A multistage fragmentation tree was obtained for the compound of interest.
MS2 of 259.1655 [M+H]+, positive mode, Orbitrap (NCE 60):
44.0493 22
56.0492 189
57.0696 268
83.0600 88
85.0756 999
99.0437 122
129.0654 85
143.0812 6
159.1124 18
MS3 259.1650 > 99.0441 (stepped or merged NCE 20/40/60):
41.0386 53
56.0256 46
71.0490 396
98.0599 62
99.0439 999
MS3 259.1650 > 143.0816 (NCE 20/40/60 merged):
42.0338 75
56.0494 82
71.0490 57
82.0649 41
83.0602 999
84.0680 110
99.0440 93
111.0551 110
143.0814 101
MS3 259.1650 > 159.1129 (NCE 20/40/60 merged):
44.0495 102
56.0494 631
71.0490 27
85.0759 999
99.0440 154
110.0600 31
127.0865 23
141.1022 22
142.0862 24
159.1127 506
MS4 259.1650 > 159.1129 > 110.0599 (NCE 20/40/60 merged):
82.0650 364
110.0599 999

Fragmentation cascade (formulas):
C12H23N2O4+ -(C7H16N2O2)-> C5H7O2+
C12H23N2O4+ -(C6H12O2)-> C6H11N2O2+
C12H23N2O4+ -(C5H8O2)-> C7H15N2O2+ -(CH7NO)-> C6H8NO+
formula: C12H22N2O4
smiles: COC(=O)CC1CN(C(=O)OC(C)(C)C)CCN1
